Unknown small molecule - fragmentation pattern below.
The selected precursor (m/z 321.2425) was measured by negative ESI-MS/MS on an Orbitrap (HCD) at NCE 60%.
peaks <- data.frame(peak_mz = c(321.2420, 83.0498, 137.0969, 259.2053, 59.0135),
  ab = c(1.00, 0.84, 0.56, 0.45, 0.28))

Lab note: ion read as [M-H]-, so M = 321.2425 + 1.0073 = 322.2498 Da.
Searched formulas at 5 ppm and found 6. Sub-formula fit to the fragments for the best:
C14H35N4O2P 0.0 ppm, 74%
C13H31FN6O2 +1.6 ppm, 74%
C20H34O3 -3.2 ppm, 100%
The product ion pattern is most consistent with C20H34O3 (mass error -3.2 ppm, RDBE 4).
Assigned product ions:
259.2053 C18H27O-, loss of C2H6O2
137.0969 C9H13O-, loss of C11H20O2
83.0498 C5H7O-, loss of C15H26O2
59.0135 C2H3O2-, loss of C18H30O; acetate or sugar cross-ring ion
Observed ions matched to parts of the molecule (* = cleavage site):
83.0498 *CC(C)CC(*)=O
59.0135 *CC(=O)O
What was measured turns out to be C=C1CCC2C(C)(C)CC(O)CC2(C)C1CCC(C)CC(=O)O, i.e. C20H34O3.
